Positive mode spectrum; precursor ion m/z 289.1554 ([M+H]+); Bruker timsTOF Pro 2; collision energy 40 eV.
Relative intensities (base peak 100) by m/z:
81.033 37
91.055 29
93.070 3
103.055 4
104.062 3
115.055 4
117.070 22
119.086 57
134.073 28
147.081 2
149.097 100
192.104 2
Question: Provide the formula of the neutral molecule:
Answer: C16H20N2O3
Question: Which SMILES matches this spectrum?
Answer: COc1ccc(C)cc1CCNC(=O)NCc1ccco1
Question: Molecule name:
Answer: 3-[(furan-2-yl)methyl]-1-[2-(2-methoxy-5-methylphenyl)ethyl]urea
